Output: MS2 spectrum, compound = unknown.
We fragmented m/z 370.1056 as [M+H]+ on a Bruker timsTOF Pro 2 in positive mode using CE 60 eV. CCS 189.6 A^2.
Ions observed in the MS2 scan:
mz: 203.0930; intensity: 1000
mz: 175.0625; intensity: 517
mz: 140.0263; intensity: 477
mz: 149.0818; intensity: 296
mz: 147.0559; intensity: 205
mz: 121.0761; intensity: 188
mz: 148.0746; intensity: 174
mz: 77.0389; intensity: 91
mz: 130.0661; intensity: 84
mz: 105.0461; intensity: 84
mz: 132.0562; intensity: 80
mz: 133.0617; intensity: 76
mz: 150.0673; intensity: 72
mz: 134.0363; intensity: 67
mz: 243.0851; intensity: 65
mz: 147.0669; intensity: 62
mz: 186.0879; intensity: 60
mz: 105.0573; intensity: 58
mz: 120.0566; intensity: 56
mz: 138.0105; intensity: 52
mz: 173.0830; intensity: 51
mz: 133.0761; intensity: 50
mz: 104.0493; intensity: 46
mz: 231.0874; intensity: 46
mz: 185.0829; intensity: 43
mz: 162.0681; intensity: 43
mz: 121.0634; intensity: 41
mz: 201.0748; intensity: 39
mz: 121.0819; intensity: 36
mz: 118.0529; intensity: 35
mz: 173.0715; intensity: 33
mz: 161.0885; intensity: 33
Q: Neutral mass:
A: 369.0993
Q: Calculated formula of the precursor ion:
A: C18H17ClN5O2+
Q: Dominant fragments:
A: 203.0930 C10H11N4O+; 149.0818 C7H9N4+; 140.0263 C7H7ClN+
Q: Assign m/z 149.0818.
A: C7H9N4+
Q: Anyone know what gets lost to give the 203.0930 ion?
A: C8H6ClNO
Q: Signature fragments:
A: 77.0389 = phenyl
Q: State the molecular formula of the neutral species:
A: C18H16ClN5O2
Q: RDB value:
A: 13
Q: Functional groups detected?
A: amide, lactam, benzene ring, pyridine, pyrazole, aryl chloride
Q: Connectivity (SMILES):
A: Cc1n[nH]c2ncc(NC(=O)C3CC(=O)N(c4ccccc4Cl)C3)cc12
Q: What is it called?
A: 1-(2-chlorophenyl)-N-{3-methyl-1H-pyrazolo[3,4-b]pyridin-5-yl}-5-oxopyrrolidine-3-carboxamide
